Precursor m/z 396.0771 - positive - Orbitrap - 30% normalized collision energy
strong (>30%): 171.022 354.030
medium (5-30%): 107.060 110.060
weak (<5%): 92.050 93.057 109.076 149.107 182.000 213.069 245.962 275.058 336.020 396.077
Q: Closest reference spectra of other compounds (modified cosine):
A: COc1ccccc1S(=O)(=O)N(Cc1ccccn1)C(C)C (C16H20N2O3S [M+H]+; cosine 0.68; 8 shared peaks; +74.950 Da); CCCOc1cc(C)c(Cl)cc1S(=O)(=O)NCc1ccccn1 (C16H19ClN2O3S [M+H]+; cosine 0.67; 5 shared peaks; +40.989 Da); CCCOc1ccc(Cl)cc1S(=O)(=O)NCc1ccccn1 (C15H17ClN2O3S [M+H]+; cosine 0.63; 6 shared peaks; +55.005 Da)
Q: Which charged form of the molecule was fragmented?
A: [M+H]+
Q: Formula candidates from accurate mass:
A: C19H19Cl2NO4 (+1.8 ppm), C17H18ClN3O4S (-2.1 ppm), C17H16Cl2FN5O (-4.5 ppm), C13H14ClN9O2S (+4.7 ppm); 91 CHNOPSFCl formulas within 5 ppm
Q: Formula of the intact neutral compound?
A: C17H18ClN3O4S
Q: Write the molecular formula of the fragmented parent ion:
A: C17H19ClN3O4S+
Q: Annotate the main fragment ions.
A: 354.030 C14H13ClN3O4S+; 171.022 C6H7N2O2S+; 109.076 C6H9N2+; 107.060 C6H7N2+
Q: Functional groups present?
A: lactam, sulfonamide, benzene ring, pyridine, aryl chloride
Q: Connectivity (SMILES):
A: CC(C)N(Cc1ccccn1)S(=O)(=O)c1cc2c(cc1Cl)NC(=O)CO2
